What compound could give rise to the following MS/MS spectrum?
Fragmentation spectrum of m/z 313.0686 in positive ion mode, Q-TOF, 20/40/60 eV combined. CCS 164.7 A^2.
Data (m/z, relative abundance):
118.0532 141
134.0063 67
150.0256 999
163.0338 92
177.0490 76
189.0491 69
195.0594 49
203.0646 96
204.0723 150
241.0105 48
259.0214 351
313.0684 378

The [M+H]+ assignment implies a neutral mass of 313.0686 - 1.0073 = 312.0613 Da.
Accurate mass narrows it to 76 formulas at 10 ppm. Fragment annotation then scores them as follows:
C6H13F4N4O4P +0.9 ppm, 100%
C11H10F2N6OS +2.7 ppm, 100%
C13H16N2O3S2 +3.5 ppm, 100%
Explained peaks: C13H16N2O3S2 ties C6H13F4N4O4P. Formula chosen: C13H16N2O3S2 (+3.5 ppm, RDBE 7).
What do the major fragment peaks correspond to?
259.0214 C9H11N2O3S2+, loss of C4H6
241.0105 C9H9N2O2S2+, loss of C4H8O
150.0256 C7H6N2S+, loss of C6H11O3S
134.0063 C7H4NS+, loss of C6H13NO3S
Each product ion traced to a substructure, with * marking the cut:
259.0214 *OCCS(=O)(=O)Nc1nsc2ccccc12
241.0105 *CCS(=O)(=O)Nc1nsc2ccccc12
150.0256 *Nc1nsc2ccccc12
134.0063 *c1nsc2ccccc12
The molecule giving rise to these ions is O=S(=O)(CCOCC1CC1)Nc1nsc2ccccc12 (C13H16N2O3S2).
